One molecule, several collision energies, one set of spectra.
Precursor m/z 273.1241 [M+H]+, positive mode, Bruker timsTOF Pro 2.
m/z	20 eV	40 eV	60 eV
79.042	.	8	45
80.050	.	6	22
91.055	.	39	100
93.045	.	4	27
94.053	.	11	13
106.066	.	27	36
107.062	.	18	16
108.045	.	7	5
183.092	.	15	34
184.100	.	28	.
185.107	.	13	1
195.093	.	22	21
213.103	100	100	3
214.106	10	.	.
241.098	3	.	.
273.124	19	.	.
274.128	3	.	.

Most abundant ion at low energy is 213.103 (C13H13N2O+); at high energy it is 91.055 (C7H7+).
fragments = 213.103 C13H13N2O+, 195.093 C13H11N2+, 185.107 C12H13N2+, 184.100 C12H12N2+, 183.092 C12H11N2+, 107.062 C6H7N2+, 106.066 C7H8N+, 94.053 C5H6N2+
formula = C15H16N2O3
smiles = c1cccc(C(OC)C(=O)Nc2cnccc2CO)c1
